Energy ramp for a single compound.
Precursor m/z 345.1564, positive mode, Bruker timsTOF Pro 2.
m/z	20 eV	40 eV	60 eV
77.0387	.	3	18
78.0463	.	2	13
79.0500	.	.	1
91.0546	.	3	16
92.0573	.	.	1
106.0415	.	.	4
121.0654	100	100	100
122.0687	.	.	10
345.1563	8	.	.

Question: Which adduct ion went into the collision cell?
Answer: [M+H]+
Question: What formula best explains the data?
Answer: C17H20N4O4
Question: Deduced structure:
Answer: COc1ccc(Cn2ccc(NC(=O)N3CCC(C(=O)O)C3)n2)cc1
